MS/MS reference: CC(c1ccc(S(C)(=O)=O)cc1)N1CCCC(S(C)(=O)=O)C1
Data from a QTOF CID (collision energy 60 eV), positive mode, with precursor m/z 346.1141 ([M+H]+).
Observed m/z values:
> 77.0392,78 C6H5+
> 78.9852,8 CH3O2S+
> 81.0350,6
> 84.0820,74
> 91.0555,67
> 93.0713,26
> 103.0556,55
> 104.0626,65 C8H8+
> 121.0663,100
